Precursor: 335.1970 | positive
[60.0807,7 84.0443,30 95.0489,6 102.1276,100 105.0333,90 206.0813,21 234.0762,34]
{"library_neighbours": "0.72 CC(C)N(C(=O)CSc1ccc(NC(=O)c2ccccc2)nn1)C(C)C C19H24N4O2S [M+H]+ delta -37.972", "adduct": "[M+H]+", "neutral_mass": "334.1893", "formula": "C18H26N2O4", "precursor_ion": "C18H27N2O4+", "fragments": "234.0762 C12H12NO4+, 206.0813 C11H12NO3+, 105.0333 C7H5O+, 102.1276 C6H16N+, 84.0443 C4H6NO+", "smiles": "CCCN(CCC)C(=O)C(CCC(=O)O)NC(=O)c1ccccc1", "name": "proglumide", "instrument": "Orbitrap ID-X", "collision_energy": "stepped or merged NCE 15/20/60"}
